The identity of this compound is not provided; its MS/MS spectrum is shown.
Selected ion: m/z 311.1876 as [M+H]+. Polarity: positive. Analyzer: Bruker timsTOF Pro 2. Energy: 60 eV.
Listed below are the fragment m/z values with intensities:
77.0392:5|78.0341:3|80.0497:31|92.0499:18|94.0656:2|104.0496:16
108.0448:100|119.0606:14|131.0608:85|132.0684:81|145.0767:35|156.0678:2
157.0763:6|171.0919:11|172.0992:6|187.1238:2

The [M+H]+ assignment implies a neutral mass of 311.1876 - 1.0073 = 310.1803 Da.
Q: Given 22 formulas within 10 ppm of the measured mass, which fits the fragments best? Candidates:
C15H23FN4O2 -0.6 ppm, 94%
C16H27N2O2P -2.2 ppm, 95%
C18H22N4O +3.1 ppm, 98%
C15H26N4OS -7.8 ppm, 94%
The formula C18H22N4O best accounts for the observed fragments, at +3.1 ppm and RDBE 10.
With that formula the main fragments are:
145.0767 C9H9N2+, loss of C9H14N2O
132.0684 C8H8N2+, loss of C10H15N2O
131.0608 C8H7N2+, loss of C10H16N2O
108.0448 C6H6NO+, loss of C12H17N3
80.0497 C5H6N+, loss of C13H17N3O
We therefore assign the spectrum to Cn1cccc1C(=O)NC(CC(C)C)c1nc2ccccc2[nH]1, a compound of formula C18H22N4O.
